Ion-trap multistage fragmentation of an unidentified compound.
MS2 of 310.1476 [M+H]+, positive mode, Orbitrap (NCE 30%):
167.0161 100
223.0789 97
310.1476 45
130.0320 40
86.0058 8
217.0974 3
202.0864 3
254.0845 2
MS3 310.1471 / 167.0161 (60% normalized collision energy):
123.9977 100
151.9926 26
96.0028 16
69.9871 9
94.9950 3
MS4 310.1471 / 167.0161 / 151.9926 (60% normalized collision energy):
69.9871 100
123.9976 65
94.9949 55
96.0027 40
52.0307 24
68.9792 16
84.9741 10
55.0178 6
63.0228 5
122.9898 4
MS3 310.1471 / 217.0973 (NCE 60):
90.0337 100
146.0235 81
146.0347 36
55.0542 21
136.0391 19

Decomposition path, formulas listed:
C16H24NO3S+, minus C8H17NO gives C8H7O2S+, minus CH3 gives C7H4O2S+
Q: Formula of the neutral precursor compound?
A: C16H23NO3S
Q: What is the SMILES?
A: CCCCOc1ccc(C(=S)N2CCOCC2)cc1OC
